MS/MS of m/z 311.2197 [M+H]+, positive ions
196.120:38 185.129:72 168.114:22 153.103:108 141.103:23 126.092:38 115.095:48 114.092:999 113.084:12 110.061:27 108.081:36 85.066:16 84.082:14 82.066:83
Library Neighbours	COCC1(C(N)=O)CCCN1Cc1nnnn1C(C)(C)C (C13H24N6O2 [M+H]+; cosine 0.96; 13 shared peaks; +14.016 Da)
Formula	C14H26N6O2
Smiles	C1CN(Cc2nnnn2C(C)(C)C)C(COC)(C(=O)NC)C1
Instrument	Bruker timsTOF Pro 2
Collision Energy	40 eV
Ccs	172.8
